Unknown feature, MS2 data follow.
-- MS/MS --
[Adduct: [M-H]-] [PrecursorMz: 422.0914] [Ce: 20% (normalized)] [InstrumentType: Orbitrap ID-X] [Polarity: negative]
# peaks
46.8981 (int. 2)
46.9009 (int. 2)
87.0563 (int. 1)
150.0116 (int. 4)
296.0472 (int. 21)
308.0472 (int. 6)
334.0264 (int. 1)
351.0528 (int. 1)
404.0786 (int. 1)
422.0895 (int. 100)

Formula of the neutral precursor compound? C22H18ClN3O4
Molecular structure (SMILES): CN1CC(=O)N2C(Cc3cc4c(cc3C2c2c[nH]c3ccc(Cl)cc23)OCO4)C1=O
